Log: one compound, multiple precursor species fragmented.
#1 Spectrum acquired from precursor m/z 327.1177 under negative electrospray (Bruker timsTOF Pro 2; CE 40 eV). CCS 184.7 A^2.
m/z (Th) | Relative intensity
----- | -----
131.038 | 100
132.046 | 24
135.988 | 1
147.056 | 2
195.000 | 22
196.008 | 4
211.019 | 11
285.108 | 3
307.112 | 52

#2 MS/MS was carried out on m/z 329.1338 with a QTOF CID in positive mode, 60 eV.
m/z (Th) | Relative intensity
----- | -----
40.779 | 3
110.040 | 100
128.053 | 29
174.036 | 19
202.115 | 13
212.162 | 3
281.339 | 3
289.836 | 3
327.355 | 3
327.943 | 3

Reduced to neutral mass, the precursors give 328.1250 from 327.1177 as [M-H]-; 328.1265 from 329.1338 as [M+H]+.
{"formula": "C15H21FN2O3S", "fragments": "from the [M-H]- precursor, 307.112 C15H19N2O3S-; 196.008 C8H6NO3S-; 195.000 C8H5NO3S-; 132.046 C8H6NO-; 131.038 C8H5NO-", "smiles": "CC(=O)Nc1cc(S(=O)(=O)NC2CCC(C)CC2)ccc1F"}
